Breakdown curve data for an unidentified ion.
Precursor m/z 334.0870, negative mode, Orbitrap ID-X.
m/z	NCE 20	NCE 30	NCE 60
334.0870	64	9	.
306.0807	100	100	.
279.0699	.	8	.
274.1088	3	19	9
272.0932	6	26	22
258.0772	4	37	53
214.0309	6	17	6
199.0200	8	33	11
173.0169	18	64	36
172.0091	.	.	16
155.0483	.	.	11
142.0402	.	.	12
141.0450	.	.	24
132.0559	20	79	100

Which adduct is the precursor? [M-H]-
From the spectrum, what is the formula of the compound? C16H13N7S
SMILES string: Cc1cccnc1Nc1nc(-c2cccc(-n3cnnn3)c2)cs1
